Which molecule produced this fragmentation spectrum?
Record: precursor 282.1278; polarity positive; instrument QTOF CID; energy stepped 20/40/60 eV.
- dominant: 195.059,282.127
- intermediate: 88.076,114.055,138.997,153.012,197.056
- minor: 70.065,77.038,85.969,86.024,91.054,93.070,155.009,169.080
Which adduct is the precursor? [M+H]+
Determine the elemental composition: C13H19N3O2S
Please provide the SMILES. CC1CCc2nc(NC(=O)N3CCC(O)C3)sc2C1
Which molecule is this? (3S)-3-hydroxy-N-(6-methyl-4,5,6,7-tetrahydro-1,3-benzothiazol-2-yl)pyrrolidine-1-carboxamide
